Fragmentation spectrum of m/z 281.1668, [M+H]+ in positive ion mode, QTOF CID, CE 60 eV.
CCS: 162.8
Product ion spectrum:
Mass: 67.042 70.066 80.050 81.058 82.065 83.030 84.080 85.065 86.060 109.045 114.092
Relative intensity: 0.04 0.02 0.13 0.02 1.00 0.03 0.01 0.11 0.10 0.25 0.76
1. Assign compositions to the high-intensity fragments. 114.092 C6H12NO+; 109.045 C7H6F+; 85.065 C5H9O+; 82.065 C5H8N+; 80.050 C5H6N+
2. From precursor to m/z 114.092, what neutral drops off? C9H10FNO
3. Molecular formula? C15H21FN2O2
4. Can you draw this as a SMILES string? COCC1(C(=O)N(C)Cc2ccccc2F)CCCN1
5. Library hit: N-[(2-fluorophenyl)methyl]-2-(methoxymethyl)-N-methylpyrrolidine-2-carboxamide
